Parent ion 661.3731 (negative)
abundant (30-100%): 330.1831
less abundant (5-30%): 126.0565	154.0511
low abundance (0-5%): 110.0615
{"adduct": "[2M-H]-", "formula": "C18H25N3O3", "groups": "carboxylic acid; amide; tertiary amine; aniline nitrogen; benzene ring; piperazine; pyrrolidine", "smiles": "Cc1cccc(N2CCN(C(=O)CN3CCCC3C(=O)O)CC2)c1", "name": "(2R)-1-{2-[4-(3-methylphenyl)piperazin-1-yl]-2-oxoethyl}pyrrolidine-2-carboxylic acid", "instrument": "Bruker timsTOF Pro 2", "collision_energy": "20/40/60 eV combined", "ccs": "253.4"}
